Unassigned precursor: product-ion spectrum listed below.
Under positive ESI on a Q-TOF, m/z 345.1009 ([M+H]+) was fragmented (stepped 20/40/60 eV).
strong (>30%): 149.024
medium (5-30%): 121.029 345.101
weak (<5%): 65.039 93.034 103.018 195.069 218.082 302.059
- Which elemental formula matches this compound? C18H17ClN2O3
- Structural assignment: O=C(O)c1cccc(C(=O)N2CCN(c3cccc(Cl)c3)CC2)c1
- Name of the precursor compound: 3-[4-(3-chlorophenyl)piperazine-1-carbonyl]benzoic acid
